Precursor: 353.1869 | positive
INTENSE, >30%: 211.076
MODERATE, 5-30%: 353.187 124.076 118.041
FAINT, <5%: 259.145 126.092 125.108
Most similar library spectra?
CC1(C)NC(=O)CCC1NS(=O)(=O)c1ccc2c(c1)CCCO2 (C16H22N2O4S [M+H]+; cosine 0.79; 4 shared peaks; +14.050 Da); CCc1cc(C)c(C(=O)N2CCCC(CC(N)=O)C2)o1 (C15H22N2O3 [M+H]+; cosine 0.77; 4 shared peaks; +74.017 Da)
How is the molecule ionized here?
[M+H]+
Composition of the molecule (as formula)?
C21H24N2O3
Top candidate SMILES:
CC(=O)N1CCC(NC(=O)c2ccc(COc3ccccc3)cc2)CC1
Instrument:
Bruker timsTOF Pro 2
Which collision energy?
20 eV
CCS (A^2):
198.6
